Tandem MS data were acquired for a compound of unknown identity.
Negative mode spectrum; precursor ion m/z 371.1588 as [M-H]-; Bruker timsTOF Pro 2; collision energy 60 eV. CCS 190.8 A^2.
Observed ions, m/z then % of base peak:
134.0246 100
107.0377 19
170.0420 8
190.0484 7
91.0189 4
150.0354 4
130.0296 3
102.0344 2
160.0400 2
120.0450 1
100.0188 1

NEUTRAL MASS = 372.1661
PRECURSOR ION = C18H22F3N2O3-
FORMULA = C18H23F3N2O3
SMILES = O=C(Nc1cccc(OCC(F)(F)F)c1)C1COCCN1C1CCCC1
